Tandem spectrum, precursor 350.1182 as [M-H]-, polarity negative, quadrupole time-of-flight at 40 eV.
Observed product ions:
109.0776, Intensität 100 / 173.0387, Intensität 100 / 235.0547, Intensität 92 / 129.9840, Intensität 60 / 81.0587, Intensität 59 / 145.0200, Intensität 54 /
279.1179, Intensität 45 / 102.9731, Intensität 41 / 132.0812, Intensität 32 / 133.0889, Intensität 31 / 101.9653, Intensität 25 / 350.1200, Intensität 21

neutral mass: 351.1253
precursor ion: C16H20N3O4S-
fragments: 235.0547 C11H11N2O2S-, 173.0387 C6H9N2O2S-, 109.0776 C6H9N2-
formula: C16H21N3O4S
rdbe: 8
groups: carboxylic acid, aniline nitrogen, sulfonamide, benzene ring, pyrazole
smiles: CC(C)n1cc(S(=O)(=O)N(C)c2cccc(CCC(=O)O)c2)cn1
name: 3-{3-[N-methyl-1-(propan-2-yl)-1H-pyrazole-4-sulfonamido]phenyl}propanoic acid
